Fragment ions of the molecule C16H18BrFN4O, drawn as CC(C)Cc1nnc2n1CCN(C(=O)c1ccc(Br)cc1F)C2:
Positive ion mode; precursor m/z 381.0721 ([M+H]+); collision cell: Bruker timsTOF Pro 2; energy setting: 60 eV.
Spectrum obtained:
| No. | peak_mz | Rel. Int. | assignment |
| ----- | ----- | ----- | ----- |
| 1 | 94.0221 | 5 | C6H3F+ |
| 2 | 172.9404 | 39 | C6H3BrF+ |
| 3 | 200.9352 | 100 | C7H3BrFO+ |
Collision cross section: 184.1
